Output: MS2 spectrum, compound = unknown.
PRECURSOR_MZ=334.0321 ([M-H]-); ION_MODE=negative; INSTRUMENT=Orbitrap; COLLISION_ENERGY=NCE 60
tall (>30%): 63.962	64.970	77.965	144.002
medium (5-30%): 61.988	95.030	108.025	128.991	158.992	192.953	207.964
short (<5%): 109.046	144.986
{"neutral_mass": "335.0394", "precursor_ion": "C13H14ClFNO4S-", "formula": "C13H15ClFNO4S", "smiles": "O=C(O)CCC1CCCN1S(=O)(=O)c1cc(F)ccc1Cl"}
